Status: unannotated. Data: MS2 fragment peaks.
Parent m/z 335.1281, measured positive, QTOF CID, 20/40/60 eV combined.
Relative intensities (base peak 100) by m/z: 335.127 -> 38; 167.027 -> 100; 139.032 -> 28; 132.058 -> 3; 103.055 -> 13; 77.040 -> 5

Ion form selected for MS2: [M+H]+. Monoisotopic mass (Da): 334.1197. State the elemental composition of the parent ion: C16H20ClN4O2+. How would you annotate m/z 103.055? C8H7+. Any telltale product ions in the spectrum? 77.040 = phenyl. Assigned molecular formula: C16H19ClN4O2. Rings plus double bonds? 9. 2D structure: Clc1cc2c(c(CN3CCC(O)(Cn4ccnn4)C3)c1)OCC2.
